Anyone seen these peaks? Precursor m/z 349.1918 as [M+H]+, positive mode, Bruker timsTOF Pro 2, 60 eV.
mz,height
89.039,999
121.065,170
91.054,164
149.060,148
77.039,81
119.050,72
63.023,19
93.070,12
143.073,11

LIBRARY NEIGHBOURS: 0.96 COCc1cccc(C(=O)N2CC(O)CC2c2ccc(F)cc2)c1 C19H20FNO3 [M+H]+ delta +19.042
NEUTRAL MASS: 348.1838
FORMULA: C22H24N2O2
PRECURSOR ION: C22H25N2O2+
FRAGMENTS: 149.060 C9H9O2+, 121.065 C8H9O+, 91.054 C7H7+, 89.039 C7H5+, 77.039 C6H5+
DIAGNOSTIC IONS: 91.054 = benzyl/tropylium, 77.039 = phenyl
RDBE: 12
SMILES: COCc1cccc(C(=O)N2CCC(c3cc4ccccc4[nH]3)CC2)c1
